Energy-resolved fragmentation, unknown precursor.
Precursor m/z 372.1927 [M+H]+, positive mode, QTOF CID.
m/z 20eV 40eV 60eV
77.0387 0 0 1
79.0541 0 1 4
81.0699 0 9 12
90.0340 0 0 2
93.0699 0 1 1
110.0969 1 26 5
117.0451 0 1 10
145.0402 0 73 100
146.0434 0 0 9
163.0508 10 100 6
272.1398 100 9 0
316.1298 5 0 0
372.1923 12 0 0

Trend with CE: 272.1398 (C15H18N3O2+) dominant early, 145.0402 (C8H5N2O+) dominant late.
fragments: 272.1398 C15H18N3O2+, 163.0508 C8H7N2O2+, 145.0402 C8H5N2O+, 110.0969 C7H12N+, 81.0699 C6H9+
formula: C20H25N3O4
smiles: O=C(OC(C)(C)C)N1CC2CCC(OC(=O)c3cn4ccccc4n3)C2C1
name: tert-butyl 4-{imidazo[1,2-a]pyridine-2-carbonyloxy}-octahydrocyclopenta[c]pyrrole-2-carboxylate
